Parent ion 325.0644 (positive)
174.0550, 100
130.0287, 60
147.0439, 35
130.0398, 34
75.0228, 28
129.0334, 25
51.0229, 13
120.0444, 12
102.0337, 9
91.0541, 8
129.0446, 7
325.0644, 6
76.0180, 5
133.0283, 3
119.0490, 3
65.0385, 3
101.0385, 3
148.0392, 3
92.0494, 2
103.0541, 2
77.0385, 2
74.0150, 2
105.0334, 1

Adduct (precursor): [M+H]+. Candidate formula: C17H12N2O3S. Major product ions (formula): 174.0550 C10H8NO2+; 130.0287 C8H4NO+; 129.0334 C9H5O+; 120.0444 C7H6NO+; 75.0228 C6H3+. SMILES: O=C1c2ccccc2C(=O)N1CCSc1nc2ccccc2o1. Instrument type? Orbitrap ID-X, MSn scans merged into one pseudo-MS2. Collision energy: NCE 20/30/40/60 merged.
